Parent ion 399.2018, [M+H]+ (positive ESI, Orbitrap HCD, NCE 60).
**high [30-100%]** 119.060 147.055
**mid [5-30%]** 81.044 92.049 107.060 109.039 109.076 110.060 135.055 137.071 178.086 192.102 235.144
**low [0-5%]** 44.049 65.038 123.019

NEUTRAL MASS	398.1954
PRECURSOR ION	C21H27N4O4+
FRAGMENTS	192.102 C11H14NO2+, 147.055 C8H7N2O+, 137.071 C7H9N2O+, 119.060 C7H7N2+, 110.060 C6H8NO+
FORMULA	C21H26N4O4
RDBE	11
GROUPS	ester, amide, methoxy, aniline nitrogen, benzene ring, piperazine, pyrazole
SMILES	COC(=O)c1ccc(N2CCN(C(=O)c3cn[nH]c3C3CCCO3)C(C)C2)cc1
